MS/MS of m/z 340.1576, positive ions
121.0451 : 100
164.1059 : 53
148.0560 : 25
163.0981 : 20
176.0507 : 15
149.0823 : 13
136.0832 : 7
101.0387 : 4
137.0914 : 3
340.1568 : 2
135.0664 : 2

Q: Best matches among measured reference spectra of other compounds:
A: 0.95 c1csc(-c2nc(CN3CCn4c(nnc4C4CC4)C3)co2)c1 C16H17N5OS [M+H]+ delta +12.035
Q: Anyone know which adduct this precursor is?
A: [M+H]+
Q: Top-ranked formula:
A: C18H18FN5O
Q: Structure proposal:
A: Fc1ccc(-c2nc(CN3CCn4c(nnc4C4CC4)C3)co2)cc1
Q: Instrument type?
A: Bruker timsTOF Pro 2
Q: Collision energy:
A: 40 eV
Q: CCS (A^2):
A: 175.1
